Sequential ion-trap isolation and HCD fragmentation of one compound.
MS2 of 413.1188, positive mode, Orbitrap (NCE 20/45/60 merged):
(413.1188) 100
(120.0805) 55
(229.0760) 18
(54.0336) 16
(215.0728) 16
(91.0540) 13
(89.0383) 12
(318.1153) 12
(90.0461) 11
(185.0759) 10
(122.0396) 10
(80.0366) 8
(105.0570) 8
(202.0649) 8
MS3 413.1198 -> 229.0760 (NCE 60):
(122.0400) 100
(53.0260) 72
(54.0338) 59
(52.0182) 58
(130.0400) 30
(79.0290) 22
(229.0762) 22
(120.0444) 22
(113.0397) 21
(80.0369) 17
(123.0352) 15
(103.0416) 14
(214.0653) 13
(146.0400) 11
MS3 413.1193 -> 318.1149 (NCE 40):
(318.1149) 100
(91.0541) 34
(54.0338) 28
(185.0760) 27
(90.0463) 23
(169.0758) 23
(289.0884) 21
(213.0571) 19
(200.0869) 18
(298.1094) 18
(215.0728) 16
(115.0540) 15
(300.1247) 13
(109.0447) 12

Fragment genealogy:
C19H18FN6O2S+ -(CH5NO2S)-> C18H13FN5+
1. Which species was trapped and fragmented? [M+H]+
2. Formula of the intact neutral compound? C19H17FN6O2S
3. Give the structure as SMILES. CNS(=O)(=O)c1ccc(CNc2ccc3nnc(-c4ccccc4F)n3n2)cc1
